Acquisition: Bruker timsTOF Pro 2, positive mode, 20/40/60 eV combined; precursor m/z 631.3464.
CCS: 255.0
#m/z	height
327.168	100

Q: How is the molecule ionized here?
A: [2M+Na]+
Q: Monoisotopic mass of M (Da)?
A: 304.1787
Q: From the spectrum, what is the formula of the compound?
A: C17H24N2O3
